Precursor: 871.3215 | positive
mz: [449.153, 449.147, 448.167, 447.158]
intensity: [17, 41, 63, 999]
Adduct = [2M+Na]+
Formula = C21H24N6O2S
Instrument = Bruker timsTOF Pro 2
Collision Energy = 40 eV
